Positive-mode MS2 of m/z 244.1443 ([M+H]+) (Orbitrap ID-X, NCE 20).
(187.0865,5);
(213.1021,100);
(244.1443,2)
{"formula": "C14H17N3O", "fragments": "213.1021 C13H13N2O+, 187.0865 C11H11N2O+", "class": "Indoles and derivatives / Carbazoles", "smiles": "CNC1CCc2[nH]c3ccc(C(N)=O)cc3c2C1", "name": "Frovatriptan"}
